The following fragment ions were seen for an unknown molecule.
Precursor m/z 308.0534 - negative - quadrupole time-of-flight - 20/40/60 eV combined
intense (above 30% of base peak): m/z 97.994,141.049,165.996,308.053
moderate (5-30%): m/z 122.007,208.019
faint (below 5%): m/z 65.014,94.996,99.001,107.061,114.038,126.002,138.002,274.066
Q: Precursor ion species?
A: [M-H]-
Q: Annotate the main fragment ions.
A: 208.019 C8H6N3O2S-; 165.996 C7H4NO2S-; 141.049 C6H9N2S-; 122.007 C6H4NS-; 97.994 C3H2N2S-
Q: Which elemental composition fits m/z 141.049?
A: C6H9N2S-
Q: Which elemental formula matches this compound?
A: C13H15N3O2S2
Q: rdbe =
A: 8
Q: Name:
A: N-[5-(propan-2-yl)-1,3-thiazol-2-yl]-2-[(thiophen-3-yl)formamido]acetamide
Q: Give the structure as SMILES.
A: CC(C)c1cnc(NC(=O)CNC(=O)c2ccsc2)s1
